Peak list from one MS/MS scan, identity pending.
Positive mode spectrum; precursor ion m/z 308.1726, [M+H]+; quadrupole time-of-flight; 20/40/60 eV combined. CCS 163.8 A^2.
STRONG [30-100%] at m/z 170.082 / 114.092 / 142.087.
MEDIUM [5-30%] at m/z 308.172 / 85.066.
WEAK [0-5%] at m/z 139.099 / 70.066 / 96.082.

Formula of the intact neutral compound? C14H21N5O3
SMILES: Cc1nc2n(n1)CCN(C(=O)CN1CCCCC(O)C1=O)C2
